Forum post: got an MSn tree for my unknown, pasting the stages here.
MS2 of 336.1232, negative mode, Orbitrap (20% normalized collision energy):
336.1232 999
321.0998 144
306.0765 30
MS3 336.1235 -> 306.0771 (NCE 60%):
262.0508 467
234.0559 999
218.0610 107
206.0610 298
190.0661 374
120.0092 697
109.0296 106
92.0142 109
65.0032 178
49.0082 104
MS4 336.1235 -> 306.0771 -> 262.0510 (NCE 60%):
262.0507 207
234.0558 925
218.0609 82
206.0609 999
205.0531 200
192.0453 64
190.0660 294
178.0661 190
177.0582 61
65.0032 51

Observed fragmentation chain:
C20H18NO4- -(C2H6)-> C18H12NO4- -(C2H4O)-> C16H8NO3-
Which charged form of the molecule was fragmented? [M-H]-
Formula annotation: C20H19NO4
Translate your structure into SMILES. O(C)c1c(OC)cc(C(=O)Nc2ccc3ccccc3c2)cc1OC
